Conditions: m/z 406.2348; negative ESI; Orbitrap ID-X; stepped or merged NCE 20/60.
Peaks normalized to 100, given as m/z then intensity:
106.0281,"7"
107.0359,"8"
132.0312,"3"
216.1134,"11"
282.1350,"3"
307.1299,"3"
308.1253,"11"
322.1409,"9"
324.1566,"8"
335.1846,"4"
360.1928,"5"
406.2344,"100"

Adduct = [M-H]-
Neutral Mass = 407.2434
Precursor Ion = C22H28N7O-
Fragments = 324.1566 C16H18N7O-; 322.1409 C16H16N7O-; 308.1253 C15H14N7O-
Formula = C22H29N7O
Class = Organoheterocyclic compounds > Oxazinanes > Morpholines
Smiles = C1(Nc2nc(Nc3ccc(N4CCOCC4)cc3C)nc3nc[nH]c23)CCCCC1
